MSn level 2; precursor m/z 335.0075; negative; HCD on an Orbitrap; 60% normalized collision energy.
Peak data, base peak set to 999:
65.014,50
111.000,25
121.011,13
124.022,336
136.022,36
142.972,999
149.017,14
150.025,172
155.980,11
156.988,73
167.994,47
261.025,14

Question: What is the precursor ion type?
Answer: [M-H]-
Question: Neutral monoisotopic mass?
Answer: 336.0158
Question: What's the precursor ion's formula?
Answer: C15H12ClN2OS2-
Question: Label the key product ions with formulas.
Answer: 156.988 C7H6ClS-; 142.972 C6H4ClS-; 124.022 C6H6NS-
Question: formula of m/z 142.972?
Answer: C6H4ClS-
Question: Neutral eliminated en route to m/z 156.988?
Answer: C8H6N2OS
Question: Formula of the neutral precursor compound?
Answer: C15H13ClN2OS2
Question: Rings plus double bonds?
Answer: 10
Question: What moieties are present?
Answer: amide; nitrile; thioether; benzene ring; thiophene; aryl chloride
Question: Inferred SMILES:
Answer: Cc1sc(NC(=O)CSc2ccc(Cl)cc2)c(C#N)c1C
